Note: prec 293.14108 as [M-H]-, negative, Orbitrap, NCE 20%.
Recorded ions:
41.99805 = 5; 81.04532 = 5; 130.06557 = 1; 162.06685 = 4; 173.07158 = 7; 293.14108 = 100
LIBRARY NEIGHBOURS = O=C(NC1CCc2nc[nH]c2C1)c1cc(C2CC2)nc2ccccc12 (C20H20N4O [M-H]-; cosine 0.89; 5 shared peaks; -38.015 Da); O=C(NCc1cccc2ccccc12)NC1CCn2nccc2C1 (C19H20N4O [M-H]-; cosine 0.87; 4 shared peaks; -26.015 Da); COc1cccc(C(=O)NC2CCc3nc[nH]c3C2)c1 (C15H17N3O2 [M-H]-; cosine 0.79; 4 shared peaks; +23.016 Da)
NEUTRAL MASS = 294.1481
FORMULA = C17H18N4O
DIAGNOSTIC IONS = 41.99805 = cyanate
SMILES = O=C(Cn1ccc2ccccc21)NC1CCn2ccnc2C1
